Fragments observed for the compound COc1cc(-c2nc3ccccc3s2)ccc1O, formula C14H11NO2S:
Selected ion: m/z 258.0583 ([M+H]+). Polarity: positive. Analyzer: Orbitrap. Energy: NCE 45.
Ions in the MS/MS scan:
<mz>154.0652</mz><i>3</i> <mz>186.0374</mz><i>16</i> <mz>187.0452</mz><i>13</i> <mz>198.0374</mz><i>7</i> [C12H8NS+] <mz>214.0325</mz><i>7</i> [C12H8NOS+] <mz>215.0402</mz><i>26</i> [C12H9NOS+] <mz>226.0324</mz><i>5</i> [C13H8NOS+] <mz>243.0352</mz><i>100</i> [C13H9NO2S+] <mz>258.0587</mz><i>24</i> [C14H12NO2S+]
